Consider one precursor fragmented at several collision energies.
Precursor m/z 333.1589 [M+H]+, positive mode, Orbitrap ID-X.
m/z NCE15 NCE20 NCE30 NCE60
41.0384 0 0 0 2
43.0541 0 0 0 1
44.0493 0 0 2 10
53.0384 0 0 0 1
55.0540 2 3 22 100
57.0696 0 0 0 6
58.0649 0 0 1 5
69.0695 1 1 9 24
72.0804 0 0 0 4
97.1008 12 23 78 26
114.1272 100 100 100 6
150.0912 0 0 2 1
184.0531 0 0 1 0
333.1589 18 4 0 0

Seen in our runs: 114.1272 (C7H16N+) tops the low-energy scan, 55.0540 (C4H7+) tops the high-energy scan.
Product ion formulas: 114.1272 C7H16N+, 97.1008 C7H13+, 55.0540 C4H7+. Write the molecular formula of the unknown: C13H24N4O4S. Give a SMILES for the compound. CC(C)CC(C)(CN)NS(=O)(=O)c1cn(C)c(=O)n(C)c1=O.
